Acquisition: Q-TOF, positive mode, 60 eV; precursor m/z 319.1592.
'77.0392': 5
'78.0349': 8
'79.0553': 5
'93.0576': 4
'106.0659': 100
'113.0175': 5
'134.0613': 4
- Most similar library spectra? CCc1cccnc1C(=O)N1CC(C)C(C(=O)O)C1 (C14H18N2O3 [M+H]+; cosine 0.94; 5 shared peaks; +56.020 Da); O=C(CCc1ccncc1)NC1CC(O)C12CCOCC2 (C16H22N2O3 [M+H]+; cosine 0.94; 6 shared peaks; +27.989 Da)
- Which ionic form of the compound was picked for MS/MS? [M+H]+
- Molecular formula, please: C16H22N4OS
- Main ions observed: 106.0659 C7H8N+; 78.0349 C5H4N+; 77.0392 C6H5+
- What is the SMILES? CCN(CC)Cc1csc(NC(=O)CCc2ccncc2)n1
- Chemical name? N-{4-[(diethylamino)methyl]-1,3-thiazol-2-yl}-3-(pyridin-4-yl)propanamide
